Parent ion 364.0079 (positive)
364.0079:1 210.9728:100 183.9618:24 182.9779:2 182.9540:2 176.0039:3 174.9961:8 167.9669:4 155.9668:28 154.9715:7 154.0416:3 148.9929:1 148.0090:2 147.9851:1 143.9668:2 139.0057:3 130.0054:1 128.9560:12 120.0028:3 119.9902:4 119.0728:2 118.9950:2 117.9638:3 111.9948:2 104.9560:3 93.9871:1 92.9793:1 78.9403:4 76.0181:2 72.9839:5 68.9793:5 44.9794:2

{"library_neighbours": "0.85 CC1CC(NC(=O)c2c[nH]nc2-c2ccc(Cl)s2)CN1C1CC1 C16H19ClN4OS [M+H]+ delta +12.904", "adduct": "[M+H-H2O]+", "neutral_mass": "381.0106", "candidate_formulas": "C16H13Cl2N3O2S (+1.7 ppm), C12H3ClF3N9O (+2.8 ppm), C11H7N7O7S (-4.1 ppm), C9H14F2NO9PS (+4.4 ppm); 88 CHNOPSFCl formulas within 5 ppm", "formula": "C16H13Cl2N3O2S", "fragments": "210.9728 C8H4ClN2OS+, 174.9961 C8H3N2OS+, 167.9669 C7H3ClNS+", "groups": "amide; alcohol; benzene ring; thiophene; pyrazole; aryl chloride", "smiles": "O=C(NCC(O)c1cccc(Cl)c1)c1cn[nH]c1-c1ccc(Cl)s1", "instrument": "Orbitrap ID-X, MSn scans merged into one pseudo-MS2", "collision_energy": "NCE 20/30/40/60 merged"}
